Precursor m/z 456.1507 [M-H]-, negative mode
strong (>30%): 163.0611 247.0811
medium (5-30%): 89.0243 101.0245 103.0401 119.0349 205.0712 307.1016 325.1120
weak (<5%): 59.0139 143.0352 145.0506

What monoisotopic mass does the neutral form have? 457.1584. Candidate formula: C20H27NO11. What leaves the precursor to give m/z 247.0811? C10H11NO4. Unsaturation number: 8. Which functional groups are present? phenol, alcohol, nitrile, glycoside, benzene ring. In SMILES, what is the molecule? C1(CO)OC(OC(C#N)c2ccc(O)cc2)C(OC2OC(C)C(O)C(O)C2O)C(O)C1O. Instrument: Orbitrap ID-X. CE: NCE 15.
